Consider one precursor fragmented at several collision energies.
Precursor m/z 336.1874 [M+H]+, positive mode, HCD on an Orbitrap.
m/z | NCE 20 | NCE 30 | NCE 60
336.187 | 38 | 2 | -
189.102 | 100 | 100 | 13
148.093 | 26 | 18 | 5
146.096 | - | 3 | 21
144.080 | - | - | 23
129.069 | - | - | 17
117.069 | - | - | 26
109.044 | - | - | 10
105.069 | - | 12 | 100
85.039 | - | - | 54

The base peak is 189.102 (C11H13N2O+) when the collision energy is low and 105.069 (C8H9+) when it is high.
1. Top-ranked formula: C18H23F2N3O
2. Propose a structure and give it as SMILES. O=C(NCC1Cc2ccccc2CN1)N1CCC2(CC1)CC2(F)F
